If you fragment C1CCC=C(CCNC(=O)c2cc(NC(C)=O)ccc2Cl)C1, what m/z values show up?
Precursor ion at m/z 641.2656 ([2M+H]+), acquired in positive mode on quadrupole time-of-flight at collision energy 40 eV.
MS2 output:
- abundant: 321.1369 [C17H22ClN2O2+]; 213.0426 [C9H10ClN2O2+]; 196.0164 [C9H7ClNO2+]
